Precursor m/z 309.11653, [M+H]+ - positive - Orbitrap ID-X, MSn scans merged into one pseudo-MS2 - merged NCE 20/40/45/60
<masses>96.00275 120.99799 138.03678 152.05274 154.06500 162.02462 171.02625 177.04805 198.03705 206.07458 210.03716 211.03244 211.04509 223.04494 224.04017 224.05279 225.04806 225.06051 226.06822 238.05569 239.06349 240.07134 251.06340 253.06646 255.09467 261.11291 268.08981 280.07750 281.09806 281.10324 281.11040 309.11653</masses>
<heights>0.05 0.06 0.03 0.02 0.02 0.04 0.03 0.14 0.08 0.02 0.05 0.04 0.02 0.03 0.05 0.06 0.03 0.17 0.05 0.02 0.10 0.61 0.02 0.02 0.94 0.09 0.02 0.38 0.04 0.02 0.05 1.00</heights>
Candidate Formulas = C9H17F5N4S (-0.5 ppm), C17H16N4S (-1.0 ppm), C19H17ClN2 (+4.0 ppm), C11H18ClF5N2 (+4.5 ppm); 21 CHNOPSFCl formulas within 5 ppm
Formula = C17H16N4S
Groups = benzene ring; thiophene
Smiles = CCc1cc2c(s1)-n1c(C)nnc1CN=C2c1ccccc1
Name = Deschloroetizolam
